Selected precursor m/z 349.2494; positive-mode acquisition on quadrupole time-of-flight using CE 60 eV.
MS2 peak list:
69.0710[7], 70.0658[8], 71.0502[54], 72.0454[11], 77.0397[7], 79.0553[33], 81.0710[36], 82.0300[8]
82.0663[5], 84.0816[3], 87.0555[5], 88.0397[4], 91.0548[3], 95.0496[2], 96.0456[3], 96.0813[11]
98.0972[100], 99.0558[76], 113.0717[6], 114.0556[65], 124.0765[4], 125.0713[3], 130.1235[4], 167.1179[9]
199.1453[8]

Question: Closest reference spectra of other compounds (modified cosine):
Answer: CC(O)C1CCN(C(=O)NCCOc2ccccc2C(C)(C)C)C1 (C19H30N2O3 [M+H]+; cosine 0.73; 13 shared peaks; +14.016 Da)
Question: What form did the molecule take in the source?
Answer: [M+H]+
Question: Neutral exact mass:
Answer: 348.2413
Question: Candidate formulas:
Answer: C18H37O4P (-2.4 ppm), C20H32N2O3 (+2.4 ppm), C18H34F2N2S (+3.0 ppm), C13H29FN8O2 (+6.8 ppm); 17 CHNOPSFCl formulas within 10 ppm
Question: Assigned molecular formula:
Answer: C20H32N2O3
Question: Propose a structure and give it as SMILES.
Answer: COC1CCN(C(=O)NCCOc2ccc(C(C)(C)C)cc2)C(C)C1
